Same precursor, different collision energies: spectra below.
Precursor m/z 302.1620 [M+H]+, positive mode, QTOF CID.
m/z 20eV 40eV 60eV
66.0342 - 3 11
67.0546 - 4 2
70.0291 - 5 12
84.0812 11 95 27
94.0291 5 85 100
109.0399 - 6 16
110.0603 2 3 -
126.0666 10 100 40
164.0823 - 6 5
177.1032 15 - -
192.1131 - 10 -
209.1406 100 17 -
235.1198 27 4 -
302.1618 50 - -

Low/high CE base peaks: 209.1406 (C10H17N4O+) / 94.0291 (C5H4NO+).
- Empirical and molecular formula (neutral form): C15H19N5O2
- Annotated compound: 4-methoxy-N-[1-(1H-pyrrole-2-carbonyl)piperidin-4-yl]pyrimidin-2-amine
- Proposed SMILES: COc1ccnc(NC2CCN(C(=O)c3ccc[nH]3)CC2)n1
